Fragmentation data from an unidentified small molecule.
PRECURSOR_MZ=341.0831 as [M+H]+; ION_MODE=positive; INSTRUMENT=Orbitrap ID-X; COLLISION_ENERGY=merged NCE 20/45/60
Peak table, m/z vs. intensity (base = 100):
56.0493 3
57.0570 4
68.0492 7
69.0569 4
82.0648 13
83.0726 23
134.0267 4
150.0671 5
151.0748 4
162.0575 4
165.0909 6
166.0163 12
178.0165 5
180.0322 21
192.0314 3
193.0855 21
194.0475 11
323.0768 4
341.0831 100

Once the [M+H]+ adduct is accounted for, M = 341.0831 - 1.0073 = 340.0758 Da.
formula_candidates=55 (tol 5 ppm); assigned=C14H17ClN4O2S; error=-0.7 ppm; rdbe=8
Annotated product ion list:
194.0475 C9H9ClN3+, loss of C5H9NO2S
180.0322 C8H7ClN3+, loss of C6H11NO2S
178.0165 C8H5ClN3+, loss of C6H13NO2S
166.0163 C7H5ClN3+, loss of C7H13NO2S
83.0726 C5H9N+, loss of C9H9ClN3O2S
82.0648 C5H8N+, loss of C9H10ClN3O2S
68.0492 C4H6N+, loss of C10H12ClN3O2S
Output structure N#Cc1cnc(N2CCCN(S(=O)(=O)C3CC3)CC2)c(Cl)c1, formula C14H17ClN4O2S.
Exact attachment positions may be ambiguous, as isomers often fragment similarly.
